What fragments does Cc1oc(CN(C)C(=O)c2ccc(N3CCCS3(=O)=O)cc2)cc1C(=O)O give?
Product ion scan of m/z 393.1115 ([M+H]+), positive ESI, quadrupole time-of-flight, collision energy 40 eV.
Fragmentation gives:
- large, 30-100%: 121.0295 139.0400 224.0386
- medium, 5-30%: 106.0658 132.0456 255.0804
- small, 0-5%: 163.0879
